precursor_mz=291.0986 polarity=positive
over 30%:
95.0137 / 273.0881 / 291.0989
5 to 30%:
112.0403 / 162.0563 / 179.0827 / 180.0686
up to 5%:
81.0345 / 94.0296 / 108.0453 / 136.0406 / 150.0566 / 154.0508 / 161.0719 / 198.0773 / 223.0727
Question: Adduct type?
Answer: [M+H]+
Question: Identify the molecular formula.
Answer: C14H14N2O5
Question: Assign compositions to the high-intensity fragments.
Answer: 273.0881 C14H13N2O4+; 179.0827 C9H11N2O2+; 162.0563 C9H8NO2+; 161.0719 C9H9N2O+; 150.0566 C8H8NO2+; 112.0403 C5H6NO2+; 95.0137 C5H3O2+
Question: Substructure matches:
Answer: amide, furan
Question: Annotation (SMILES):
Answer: O=C(NC1COCC1NC(=O)c1ccco1)c1ccco1
Question: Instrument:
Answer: Bruker timsTOF Pro 2
Question: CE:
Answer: stepped 20/40/60 eV
Question: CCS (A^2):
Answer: 161.4
